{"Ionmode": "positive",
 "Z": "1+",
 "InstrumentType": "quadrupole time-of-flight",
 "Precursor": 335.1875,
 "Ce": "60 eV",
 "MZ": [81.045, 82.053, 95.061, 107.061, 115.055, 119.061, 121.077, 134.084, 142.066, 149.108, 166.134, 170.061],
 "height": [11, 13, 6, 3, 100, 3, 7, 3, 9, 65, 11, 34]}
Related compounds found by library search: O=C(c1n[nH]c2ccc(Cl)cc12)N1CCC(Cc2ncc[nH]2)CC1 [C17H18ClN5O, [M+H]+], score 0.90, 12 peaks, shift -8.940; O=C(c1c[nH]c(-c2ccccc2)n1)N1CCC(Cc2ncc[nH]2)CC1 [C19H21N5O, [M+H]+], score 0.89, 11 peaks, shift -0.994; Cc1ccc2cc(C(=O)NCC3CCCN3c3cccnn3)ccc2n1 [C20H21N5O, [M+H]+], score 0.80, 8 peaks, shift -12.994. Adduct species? [M+H]+. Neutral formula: C20H22N4O. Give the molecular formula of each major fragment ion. 170.061 C11H8NO+, 149.108 C9H13N2+, 82.053 C4H6N2+. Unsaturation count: 12. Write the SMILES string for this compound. O=C(c1ccc(-c2ccccc2)[nH]1)N1CCC(Cc2ncc[nH]2)CC1.
